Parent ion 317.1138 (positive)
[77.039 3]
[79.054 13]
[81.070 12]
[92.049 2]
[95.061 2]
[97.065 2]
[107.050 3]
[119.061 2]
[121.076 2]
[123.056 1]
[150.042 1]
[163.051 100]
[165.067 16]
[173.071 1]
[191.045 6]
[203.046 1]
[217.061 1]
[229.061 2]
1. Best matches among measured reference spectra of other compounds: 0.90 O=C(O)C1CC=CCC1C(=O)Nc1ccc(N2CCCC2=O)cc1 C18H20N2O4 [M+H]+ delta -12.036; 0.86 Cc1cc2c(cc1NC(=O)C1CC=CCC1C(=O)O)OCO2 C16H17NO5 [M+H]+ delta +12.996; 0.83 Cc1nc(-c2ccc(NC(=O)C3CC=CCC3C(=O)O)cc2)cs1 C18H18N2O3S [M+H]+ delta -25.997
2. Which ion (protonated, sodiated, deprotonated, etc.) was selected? [M+H]+
3. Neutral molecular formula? C16H16N2O5
4. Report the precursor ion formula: C16H17N2O5+
5. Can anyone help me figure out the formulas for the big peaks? 191.045 C9H7N2O3+, 165.067 C8H9N2O2+, 163.051 C8H7N2O2+, 81.070 C6H9+, 79.054 C6H7+
6. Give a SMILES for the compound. C1C=CCC(C(=O)O)C1C(=O)Nc1ccc2c(c1)oc(=O)n2C
7. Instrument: Bruker timsTOF Pro 2
8. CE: 40 eV
9. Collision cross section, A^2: 175.6
